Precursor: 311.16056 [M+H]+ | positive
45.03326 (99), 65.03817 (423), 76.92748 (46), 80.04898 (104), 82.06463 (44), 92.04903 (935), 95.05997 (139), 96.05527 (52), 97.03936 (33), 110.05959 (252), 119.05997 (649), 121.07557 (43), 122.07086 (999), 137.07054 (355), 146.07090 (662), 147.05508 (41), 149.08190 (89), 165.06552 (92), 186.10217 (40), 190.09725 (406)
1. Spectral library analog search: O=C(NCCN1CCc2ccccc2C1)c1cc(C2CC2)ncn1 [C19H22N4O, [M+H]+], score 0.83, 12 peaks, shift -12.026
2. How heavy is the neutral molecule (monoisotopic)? 310.1542
3. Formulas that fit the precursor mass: C12H23FN2O6 (-2.4 ppm), C16H18N6O (-3.0 ppm), C8H20ClFN10 (-3.9 ppm), C13H27O6P (-4.0 ppm), C14H27ClO5 (-4.6 ppm); 17 CHNOPSFCl formulas within 5 ppm
4. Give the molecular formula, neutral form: C16H18N6O
5. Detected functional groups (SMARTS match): amide; piperazine; pyrimidine
6. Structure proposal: O=C(c1cc(C2CC2)ncn1)N1CCN(c2ncccn2)CC1
7. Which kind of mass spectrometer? Orbitrap ID-X
8. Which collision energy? 60% (normalized)
